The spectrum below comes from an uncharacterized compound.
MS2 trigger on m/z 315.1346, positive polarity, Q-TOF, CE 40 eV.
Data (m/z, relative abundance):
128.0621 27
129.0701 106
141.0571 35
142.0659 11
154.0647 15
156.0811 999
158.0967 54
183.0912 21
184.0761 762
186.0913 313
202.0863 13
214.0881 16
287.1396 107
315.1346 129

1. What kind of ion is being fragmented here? [M+H]+
2. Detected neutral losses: CO (carbon monoxide) to 287.1396
3. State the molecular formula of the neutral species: C17H18N2O4
4. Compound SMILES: Cc1ccc2cc(C(=O)N3CCOC(C(=O)O)C3)c(C)nc2c1
